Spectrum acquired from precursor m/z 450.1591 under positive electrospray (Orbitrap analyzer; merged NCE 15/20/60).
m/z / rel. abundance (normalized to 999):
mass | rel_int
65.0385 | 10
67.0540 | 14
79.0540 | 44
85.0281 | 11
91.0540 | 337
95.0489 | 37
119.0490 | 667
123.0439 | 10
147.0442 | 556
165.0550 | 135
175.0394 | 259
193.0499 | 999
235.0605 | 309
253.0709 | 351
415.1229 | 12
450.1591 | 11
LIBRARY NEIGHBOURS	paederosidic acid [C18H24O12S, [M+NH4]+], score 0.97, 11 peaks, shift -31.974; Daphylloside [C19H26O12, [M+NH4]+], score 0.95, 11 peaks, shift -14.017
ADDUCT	[M+NH4]+
CANDIDATE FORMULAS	C20H24ClF3N2OS (+0.6 ppm), C16H23ClFN6O3P (+2.5 ppm), C18H24O12 (-3.5 ppm), C15H24F3N2O7P (-4.7 ppm); 123 CHNOPSFCl formulas within 5 ppm
FORMULA	C18H24O12
RDBE	7
CLASS	Prenol lipids / Terpene glycosides
NP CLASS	Terpenoids / Monoterpenoids
NAME	Asperulosidic acid
SMILES	CC(=O)OCC1=CC(O)C2C(C(=O)O)=COC(OC3OC(CO)C(O)C(O)C3O)C12
MAIN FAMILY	Rubiaceae
